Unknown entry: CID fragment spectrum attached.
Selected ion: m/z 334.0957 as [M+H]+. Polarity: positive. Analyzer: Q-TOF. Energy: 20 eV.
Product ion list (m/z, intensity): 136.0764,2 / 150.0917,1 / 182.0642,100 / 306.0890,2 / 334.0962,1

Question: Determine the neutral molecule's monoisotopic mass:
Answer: 333.0871
Question: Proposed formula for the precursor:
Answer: C12H15F3N5OS+
Question: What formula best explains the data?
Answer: C12H14F3N5OS
Question: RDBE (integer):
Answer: 7
Question: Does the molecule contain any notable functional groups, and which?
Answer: methoxy, thioether, pyridine, trifluoromethyl
Question: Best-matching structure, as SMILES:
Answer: COc1c(C)cnc(CSc2nnnn2CC(F)(F)F)c1C
